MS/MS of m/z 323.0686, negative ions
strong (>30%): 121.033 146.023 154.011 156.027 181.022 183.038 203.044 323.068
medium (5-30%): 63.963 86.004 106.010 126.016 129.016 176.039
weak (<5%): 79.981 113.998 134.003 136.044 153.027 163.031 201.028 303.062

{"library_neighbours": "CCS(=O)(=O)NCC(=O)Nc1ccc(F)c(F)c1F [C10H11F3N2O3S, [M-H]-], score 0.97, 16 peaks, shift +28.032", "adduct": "[M-H]-", "formula": "C12H15F3N2O3S", "fragments": "203.044 C8H6F3N2O-; 154.011 C7H2F2NO-; 146.023 C6H3F3N-", "smiles": "CCCCS(=O)(=O)NCC(=O)Nc1ccc(F)c(F)c1F", "instrument": "Bruker timsTOF Pro 2", "collision_energy": "20/40/60 eV combined", "ccs": "164.0"}
